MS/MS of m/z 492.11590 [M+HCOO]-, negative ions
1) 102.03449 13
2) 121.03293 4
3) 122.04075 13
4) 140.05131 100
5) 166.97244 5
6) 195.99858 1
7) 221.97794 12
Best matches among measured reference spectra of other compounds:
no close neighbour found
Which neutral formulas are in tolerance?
C11H21F3N9O3PS (-0.2 ppm), C17H24Cl2FN7S (+0.4 ppm), C21H23FN3O3PS (-1.1 ppm), C22H23ClFN3O2S (-1.5 ppm); 132 CHNOPSFCl formulas within 5 ppm
Formula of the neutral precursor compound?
C22H23ClFN3O2S
Which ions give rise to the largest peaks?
140.05131 C7H7FNO-; 122.04075 C7H5FN-; 102.03449 C7H4N-
Suggested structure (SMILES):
n1c(C(C)(C)C)sc(CNC(=O)Nc2ccc(CO)c(F)c2)c1-c1cccc(Cl)c1
Which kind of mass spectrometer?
Orbitrap ID-X
CE:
NCE 60%
